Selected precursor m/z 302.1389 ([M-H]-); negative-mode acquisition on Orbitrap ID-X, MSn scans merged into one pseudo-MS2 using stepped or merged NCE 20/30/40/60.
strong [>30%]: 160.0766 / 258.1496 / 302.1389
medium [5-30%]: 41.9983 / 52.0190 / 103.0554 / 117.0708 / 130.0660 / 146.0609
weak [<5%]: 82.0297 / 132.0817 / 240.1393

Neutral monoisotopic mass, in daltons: 303.1471. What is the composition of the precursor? C17H20NO4-. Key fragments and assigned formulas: 258.1496 C16H20NO2-, 160.0766 C10H10NO-, 146.0609 C9H8NO-, 130.0660 C9H8N-, 117.0708 C9H9-, 103.0554 C8H7-, 52.0190 C3H2N-, 41.9983 CNO-. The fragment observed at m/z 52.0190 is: C3H2N-. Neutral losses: CO2 (carbon dioxide) to 258.1496. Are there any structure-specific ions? 41.9983 = cyanate. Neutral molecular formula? C17H21NO4. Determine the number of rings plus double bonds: 8. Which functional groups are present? lactone; amide; alcohol; benzene ring. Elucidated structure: C(NC(=O)C1Cc2ccccc2C(=O)O1)C1(O)CCCCC1.
